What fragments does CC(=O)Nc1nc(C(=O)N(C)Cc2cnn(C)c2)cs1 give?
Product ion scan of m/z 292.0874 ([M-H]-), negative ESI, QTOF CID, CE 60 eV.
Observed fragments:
**BIG PEAKS (>30%)** 83.0253
**MID-SIZE PEAKS (5-30%)** 97.9935 208.0549 70.9827 65.0152 81.9775
**SMALL PEAKS (<5%)** 155.0139 124.9807 112.0007
Ion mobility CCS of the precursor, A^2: 167.7
